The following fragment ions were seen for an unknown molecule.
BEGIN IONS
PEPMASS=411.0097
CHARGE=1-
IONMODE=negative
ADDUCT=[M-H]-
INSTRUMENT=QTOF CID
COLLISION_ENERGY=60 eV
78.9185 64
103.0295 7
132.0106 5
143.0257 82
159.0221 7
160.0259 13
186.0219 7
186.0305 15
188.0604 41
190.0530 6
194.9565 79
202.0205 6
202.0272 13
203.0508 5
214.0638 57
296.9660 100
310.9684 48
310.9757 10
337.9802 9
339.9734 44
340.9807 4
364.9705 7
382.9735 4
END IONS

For [M-H]- the neutral molecule weighs 411.0097 + 1.0073 = 412.0170.
Elemental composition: C18H13BrN4O3, -0.3 ppm, RDBE 14.
Formulas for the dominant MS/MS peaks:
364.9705 C16H6BrN4O2-, loss of C2H6O
194.9565 C7H4BrN2-, loss of C11H8N2O3
188.0604 C10H8N2O2-, loss of C8H4BrN2O
143.0257 C8H3N2O-, loss of C10H9BrN2O2
78.9185 Br-, loss of C18H12N4O3; bromide
Cleavage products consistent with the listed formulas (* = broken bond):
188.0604 *c1ccc2c(=O)n(CC)c(=O)[nH]c2c1
143.0257 *c1ccc(-c2noc(*)n2)cc1
Assigned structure CCn1c(=O)[nH]c2cc(-c3nc(-c4ccc(Br)cc4)no3)ccc2c1=O; molecular formula C18H13BrN4O3.
